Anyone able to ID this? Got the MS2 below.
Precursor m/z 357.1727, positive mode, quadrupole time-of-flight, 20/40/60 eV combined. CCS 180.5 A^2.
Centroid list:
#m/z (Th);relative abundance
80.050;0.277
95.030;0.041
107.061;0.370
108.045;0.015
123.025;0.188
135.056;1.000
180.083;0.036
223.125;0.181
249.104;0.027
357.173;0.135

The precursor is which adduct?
[M+H]+
Write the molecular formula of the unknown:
C19H21FN4O2
Q: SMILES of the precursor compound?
O=C(c1ccc(F)cc1)N1CCCN(C(=O)c2c[nH]nc2C2CC2)CC1
Proper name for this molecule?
1-(3-cyclopropyl-1H-pyrazole-4-carbonyl)-4-(4-fluorobenzoyl)-1,4-diazepane
